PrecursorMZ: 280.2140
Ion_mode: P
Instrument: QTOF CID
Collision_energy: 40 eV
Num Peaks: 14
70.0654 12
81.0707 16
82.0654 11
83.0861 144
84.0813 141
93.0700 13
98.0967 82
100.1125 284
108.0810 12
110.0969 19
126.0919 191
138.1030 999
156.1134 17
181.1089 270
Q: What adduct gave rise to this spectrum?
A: [M+H]+
Q: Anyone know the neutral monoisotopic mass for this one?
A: 279.2059
Q: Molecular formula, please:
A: C14H25N5O
Q: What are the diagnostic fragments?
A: 84.0813 = tetrahydropyridinium (piperidine type)
Q: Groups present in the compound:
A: urea, piperidine
Q: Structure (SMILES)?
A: CC1CCCN(C(=O)NCc2n[nH]c(C(C)(C)C)n2)C1
